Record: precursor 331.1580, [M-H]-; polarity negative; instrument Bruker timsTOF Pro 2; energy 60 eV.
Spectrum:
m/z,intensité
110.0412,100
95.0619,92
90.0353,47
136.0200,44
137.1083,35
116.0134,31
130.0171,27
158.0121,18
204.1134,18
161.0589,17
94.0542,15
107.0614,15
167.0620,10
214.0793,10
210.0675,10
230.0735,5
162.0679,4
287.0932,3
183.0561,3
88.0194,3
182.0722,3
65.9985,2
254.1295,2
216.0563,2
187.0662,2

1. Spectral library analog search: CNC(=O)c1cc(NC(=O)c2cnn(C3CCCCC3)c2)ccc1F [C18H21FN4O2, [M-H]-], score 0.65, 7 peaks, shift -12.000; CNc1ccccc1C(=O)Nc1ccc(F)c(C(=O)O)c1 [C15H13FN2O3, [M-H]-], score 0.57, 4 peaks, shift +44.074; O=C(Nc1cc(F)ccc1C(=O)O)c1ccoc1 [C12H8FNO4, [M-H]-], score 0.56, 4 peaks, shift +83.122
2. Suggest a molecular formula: C17H21FN4O2
3. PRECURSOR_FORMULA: C17H20FN4O2-
4. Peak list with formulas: 158.0121 C8H2N2O2-; 137.1083 C8H13N2-; 136.0200 C7H3FNO-; 130.0171 C7H2N2O-; 116.0134 C7H2NO-; 110.0412 C6H5FN-; 95.0619 C5H7N2-; 90.0353 C6H4N-
5. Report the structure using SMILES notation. CCCn1nc(C)c(C(=O)Nc2ccc(F)c(C(=O)NC)c2)c1C
